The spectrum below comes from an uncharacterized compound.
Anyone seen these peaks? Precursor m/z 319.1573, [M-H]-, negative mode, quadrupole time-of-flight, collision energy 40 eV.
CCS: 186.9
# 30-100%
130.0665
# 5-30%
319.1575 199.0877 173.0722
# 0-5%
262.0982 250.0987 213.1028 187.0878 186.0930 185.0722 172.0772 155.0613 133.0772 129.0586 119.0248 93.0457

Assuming [M-H]-, subtracting the adduct gives 319.1573 + 1.0073 = 320.1646 Da for the neutral.
Candidate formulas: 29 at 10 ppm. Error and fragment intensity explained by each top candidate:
C16H21FN4O2 -0.9 ppm, 95%
C19H20N4O +2.7 ppm, 98%
C9H18F2N10O +4.0 ppm, 99%
Coverage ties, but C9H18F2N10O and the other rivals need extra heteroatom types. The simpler C19H20N4O is right (+2.7 ppm; RDBE 12).
Annotated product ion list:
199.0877 C12H11N2O-, loss of C7H8N2
173.0722 C10H9N2O-, loss of C9H10N2
130.0665 C9H8N-, loss of C10H11N3O
129.0586 C9H7N-, loss of C10H12N3O
93.0457 C5H5N2-, loss of C14H14N2O
The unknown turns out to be 6-methyl-2-[4-(pyridazin-4-yl)piperidine-1-carbonyl]-1H-indole; its formula is C19H20N4O and its SMILES is C1CN(C(=O)c2cc3ccc(C)cc3[nH]2)CCC1c1ccnnc1.
